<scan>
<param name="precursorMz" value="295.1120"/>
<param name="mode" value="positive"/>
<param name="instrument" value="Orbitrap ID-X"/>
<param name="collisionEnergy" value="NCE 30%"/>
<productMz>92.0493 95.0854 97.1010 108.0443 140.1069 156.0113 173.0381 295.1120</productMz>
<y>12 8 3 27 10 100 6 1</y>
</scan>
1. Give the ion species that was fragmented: [M+H]+
2. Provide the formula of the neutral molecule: C14H18N2O3S
3. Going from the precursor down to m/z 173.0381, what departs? C8H10O
4. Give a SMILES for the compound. O=C(NS(=O)(=O)Cc1cccnc1)C1CCC2CC2C1
